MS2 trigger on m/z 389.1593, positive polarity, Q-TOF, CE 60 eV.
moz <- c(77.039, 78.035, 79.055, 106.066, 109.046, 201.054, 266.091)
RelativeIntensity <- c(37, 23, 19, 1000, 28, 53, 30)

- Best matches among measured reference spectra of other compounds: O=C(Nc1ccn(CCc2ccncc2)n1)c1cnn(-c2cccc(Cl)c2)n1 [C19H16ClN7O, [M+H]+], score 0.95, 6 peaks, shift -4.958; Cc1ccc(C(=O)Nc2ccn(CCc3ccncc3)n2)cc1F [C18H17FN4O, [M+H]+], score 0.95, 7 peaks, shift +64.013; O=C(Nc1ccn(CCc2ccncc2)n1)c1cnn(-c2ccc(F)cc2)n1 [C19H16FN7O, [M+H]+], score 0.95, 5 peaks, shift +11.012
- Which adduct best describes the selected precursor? [M+H]+
- Possible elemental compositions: C11H22F2N6O7 (+0.6 ppm), C20H19F3N4O (+2.4 ppm), C13H25FN2O10 (+7.0 ppm); 120 CHNOPSFCl formulas within 10 ppm
- what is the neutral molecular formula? C20H19F3N4O
- Diagnostic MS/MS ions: 77.039 = phenyl
- Sum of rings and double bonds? 12
- Give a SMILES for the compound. O=C(Nc1ccn(CCc2ccncc2)n1)c1ccc(CCC(F)(F)F)cc1
- Structure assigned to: N-{1-[2-(pyridin-4-yl)ethyl]-1H-pyrazol-3-yl}-4-(3,3,3-trifluoropropyl)benzamide
